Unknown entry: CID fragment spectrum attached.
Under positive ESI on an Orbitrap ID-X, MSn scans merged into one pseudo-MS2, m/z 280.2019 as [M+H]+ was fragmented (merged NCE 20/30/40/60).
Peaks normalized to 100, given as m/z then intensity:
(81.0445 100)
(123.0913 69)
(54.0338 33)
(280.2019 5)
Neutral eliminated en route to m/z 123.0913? C8H15NO2. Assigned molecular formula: C15H25N3O2. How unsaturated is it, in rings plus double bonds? 5. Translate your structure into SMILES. CC(C)n1cc(CN2CCCC(CCC(=O)O)C2)cn1.
